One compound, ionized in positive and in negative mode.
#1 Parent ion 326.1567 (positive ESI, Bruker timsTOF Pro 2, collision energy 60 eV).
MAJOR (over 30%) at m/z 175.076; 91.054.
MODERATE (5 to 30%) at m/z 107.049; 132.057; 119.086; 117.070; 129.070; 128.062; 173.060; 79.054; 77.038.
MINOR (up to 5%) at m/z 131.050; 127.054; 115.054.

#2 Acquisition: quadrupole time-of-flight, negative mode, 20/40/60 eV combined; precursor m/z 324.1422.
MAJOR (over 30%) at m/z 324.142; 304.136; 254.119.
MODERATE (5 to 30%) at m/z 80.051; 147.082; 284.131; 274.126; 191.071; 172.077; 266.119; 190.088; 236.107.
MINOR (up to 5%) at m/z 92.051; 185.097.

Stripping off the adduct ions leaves 325.1494 from 326.1567 as [M+H]+, 325.1495 from 324.1422 as [M-H]-.
Elemental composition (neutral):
C17H21F2NO3
Fragment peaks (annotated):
from the [M+H]+ precursor, 132.057 C9H8O+; 119.086 C9H11+; 117.070 C9H9+; 107.049 C7H7O+; 91.054 C7H7+
Structure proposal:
O=C(c1ccc2c(c1O)CCCC2)N1CCC(F)(F)C(CO)C1
